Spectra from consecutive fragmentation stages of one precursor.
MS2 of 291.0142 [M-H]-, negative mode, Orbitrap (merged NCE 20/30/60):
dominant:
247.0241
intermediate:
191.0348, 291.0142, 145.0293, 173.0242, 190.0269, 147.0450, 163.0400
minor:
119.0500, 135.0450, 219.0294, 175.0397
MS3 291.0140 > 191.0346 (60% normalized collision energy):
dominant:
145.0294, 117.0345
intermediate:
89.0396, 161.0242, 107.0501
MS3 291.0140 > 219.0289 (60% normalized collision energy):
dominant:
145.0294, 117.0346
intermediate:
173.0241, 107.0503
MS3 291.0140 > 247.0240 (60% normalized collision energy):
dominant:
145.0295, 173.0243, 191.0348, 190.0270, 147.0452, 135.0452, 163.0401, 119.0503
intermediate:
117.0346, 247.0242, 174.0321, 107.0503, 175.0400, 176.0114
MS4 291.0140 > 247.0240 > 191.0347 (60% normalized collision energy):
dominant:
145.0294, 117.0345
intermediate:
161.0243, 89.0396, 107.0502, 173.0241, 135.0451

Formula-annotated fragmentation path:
C13H7O8- -(C3O4)-> C10H7O4-
C13H7O8- -(C2O3)-> C11H7O5-
C13H7O8- -(CO2)-> C12H7O6- -(C2O2)-> C10H7O4-
{"formula": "C13H8O8", "class": "Phenylpropanoids and polyketides > Isocoumarins and derivatives", "np_class": "Shikimates and Phenylpropanoids; Coumarins; Isocoumarins", "smiles": "C1(C(=O)O)CC(=O)c2oc(=O)c3cc(O)c(O)c(O)c3c21", "name": "(1S)-7,8,9-trihydroxy-3,5-dioxo-1,2-dihydrocyclopenta[c]isochromene-1-carboxylic acid", "reported_from": "Punica granatum, Phyllanthus niruri, Phyllanthus virgatus and 4 more"}
